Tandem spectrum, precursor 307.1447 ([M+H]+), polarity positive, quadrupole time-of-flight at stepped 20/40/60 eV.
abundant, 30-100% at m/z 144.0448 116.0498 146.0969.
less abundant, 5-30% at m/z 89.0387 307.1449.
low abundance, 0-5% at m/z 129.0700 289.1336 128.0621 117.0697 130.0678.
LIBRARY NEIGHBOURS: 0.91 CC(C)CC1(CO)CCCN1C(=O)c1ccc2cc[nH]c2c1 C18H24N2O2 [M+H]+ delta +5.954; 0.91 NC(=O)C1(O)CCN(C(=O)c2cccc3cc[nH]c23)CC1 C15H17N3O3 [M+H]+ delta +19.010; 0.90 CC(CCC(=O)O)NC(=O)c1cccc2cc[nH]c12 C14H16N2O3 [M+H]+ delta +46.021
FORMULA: C19H18N2O2
SMILES: O=C(c1cccc2cc[nH]c12)N1CCc2ccccc2C1CO
